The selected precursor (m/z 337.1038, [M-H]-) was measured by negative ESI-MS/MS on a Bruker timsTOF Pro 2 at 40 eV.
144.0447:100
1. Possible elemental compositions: C19H18N2O2S (+6.4 ppm), C11H23ClF3N2O2P (-8.0 ppm), C16H22ClF3S (+8.3 ppm); 80 CHNOPSFCl formulas within 10 ppm
2. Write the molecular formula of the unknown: C19H18N2O2S
3. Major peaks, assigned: 144.0447 C9H6NO-
4. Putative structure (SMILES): c1(C(=O)NC(C)c2ccccc2SC)cc2ccccc2c(=O)[nH]1
